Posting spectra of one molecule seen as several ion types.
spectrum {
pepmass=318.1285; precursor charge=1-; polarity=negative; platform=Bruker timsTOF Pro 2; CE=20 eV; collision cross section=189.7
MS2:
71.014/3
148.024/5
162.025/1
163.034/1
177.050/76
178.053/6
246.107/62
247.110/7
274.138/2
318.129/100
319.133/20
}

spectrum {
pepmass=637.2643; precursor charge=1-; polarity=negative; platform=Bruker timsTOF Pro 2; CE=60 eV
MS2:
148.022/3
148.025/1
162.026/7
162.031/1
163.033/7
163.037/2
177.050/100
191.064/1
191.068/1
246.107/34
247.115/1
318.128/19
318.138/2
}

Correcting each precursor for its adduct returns 319.1358 from 318.1285 as [M-H]-; 319.1358 from 637.2643 as [2M-H]-.
FORMULA: C16H21N3O2S
FRAGMENTS: from the [M-H]- precursor, 246.107 C13H16N3S-; 177.050 C9H9N2S-; 148.024 C8H6NS-; 71.014 C3H3O2-
SMILES: Cc1cccc2nc(N3CCN(CCC(=O)O)CC3C)sc12
NAME: 3-[3-methyl-4-(7-methyl-1,3-benzothiazol-2-yl)piperazin-1-yl]propanoic acid
